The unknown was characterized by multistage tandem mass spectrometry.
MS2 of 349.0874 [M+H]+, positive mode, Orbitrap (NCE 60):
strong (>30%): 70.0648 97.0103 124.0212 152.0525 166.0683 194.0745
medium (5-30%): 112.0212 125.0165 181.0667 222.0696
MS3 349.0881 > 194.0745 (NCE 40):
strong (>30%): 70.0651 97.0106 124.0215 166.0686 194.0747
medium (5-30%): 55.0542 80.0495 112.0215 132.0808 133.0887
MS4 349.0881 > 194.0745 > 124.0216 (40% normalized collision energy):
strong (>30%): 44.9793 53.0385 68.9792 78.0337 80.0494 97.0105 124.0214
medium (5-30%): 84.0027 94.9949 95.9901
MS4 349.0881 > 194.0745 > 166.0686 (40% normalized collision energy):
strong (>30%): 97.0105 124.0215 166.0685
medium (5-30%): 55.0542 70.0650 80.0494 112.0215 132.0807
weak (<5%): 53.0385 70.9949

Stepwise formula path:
C16H18ClN4OS+ -(C7H6ClNO)-> C9H12N3S+ -(N2)-> C9H12NS+
formula: C16H17ClN4OS
smiles: c1cc(NC(=O)CSc2ccc(N3CCCC3)nn2)ccc1Cl
name: N~1~-(4-CHLOROPHENYL)-2-{[6-(1-PYRROLIDINYL)-3-PYRIDAZINYL]SULFANYL}ACETAMIDE
